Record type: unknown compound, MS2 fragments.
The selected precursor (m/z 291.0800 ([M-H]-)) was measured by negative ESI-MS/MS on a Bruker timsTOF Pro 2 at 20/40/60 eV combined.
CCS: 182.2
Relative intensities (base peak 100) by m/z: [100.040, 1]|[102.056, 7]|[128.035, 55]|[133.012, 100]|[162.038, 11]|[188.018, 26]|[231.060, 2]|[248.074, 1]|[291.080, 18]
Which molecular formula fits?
C14H16N2O3S
Give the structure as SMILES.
O=C(NCc1cc2ccccc2s1)NC1COCC1O
Proper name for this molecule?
rac-1-[(1-benzothiophen-2-yl)methyl]-3-[(3R,4R)-4-hydroxyoxolan-3-yl]urea
